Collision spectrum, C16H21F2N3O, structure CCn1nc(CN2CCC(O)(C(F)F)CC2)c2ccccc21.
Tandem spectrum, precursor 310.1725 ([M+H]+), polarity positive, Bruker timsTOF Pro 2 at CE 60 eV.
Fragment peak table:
131.0612 | 100; 104.0503 | 21; 77.0392 | 14; 159.0929 | 10
103.0551 | 4
